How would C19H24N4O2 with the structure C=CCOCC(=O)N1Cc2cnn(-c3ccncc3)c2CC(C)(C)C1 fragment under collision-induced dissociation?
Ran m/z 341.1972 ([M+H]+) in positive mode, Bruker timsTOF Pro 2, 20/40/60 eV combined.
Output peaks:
mz = 79.0420; 95.0605; 121.0401; 131.0608; 145.0767; 158.0718; 159.0795; 172.0879; 173.0940; 180.0775; 185.0829; 198.1018; 214.1346; 241.1453; 271.1558; 299.1509; 341.1984
RelativeIntensity = 0.05; 0.03; 0.08; 0.12; 0.03; 0.09; 0.03; 0.06; 0.07; 0.05; 0.03; 0.03; 0.03; 0.42; 0.11; 0.22; 1.00
assignment = C5H5N+; C5H7N2+; -; -; C9H9N2+; C9H8N3+; -; C10H10N3+; -; -; C10H9N4+; C12H12N3+; C13H16N3+; C14H17N4+; C15H19N4O+; C16H19N4O2+; C19H25N4O2+
CCS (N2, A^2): 187.6
